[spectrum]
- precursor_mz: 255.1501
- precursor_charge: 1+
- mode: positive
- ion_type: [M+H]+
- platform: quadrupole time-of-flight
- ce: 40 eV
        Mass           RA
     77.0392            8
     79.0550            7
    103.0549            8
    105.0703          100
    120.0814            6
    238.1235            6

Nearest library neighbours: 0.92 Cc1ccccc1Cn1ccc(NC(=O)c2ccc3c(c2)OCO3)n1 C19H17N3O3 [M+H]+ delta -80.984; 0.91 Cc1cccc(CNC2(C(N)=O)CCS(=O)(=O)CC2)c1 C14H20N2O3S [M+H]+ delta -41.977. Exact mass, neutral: 254.1419. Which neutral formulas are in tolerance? C8H20ClFN6 (+2.5 ppm), C16H18N2O (+3.6 ppm), C15H23ClO (-3.6 ppm); 14 CHNOPSFCl formulas within 10 ppm. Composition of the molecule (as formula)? C16H18N2O. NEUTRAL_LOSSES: H3N (ammonia) to 238.1235. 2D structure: Cc1cccc(CNc2ccc(C(N)=O)c(C)c2)c1.
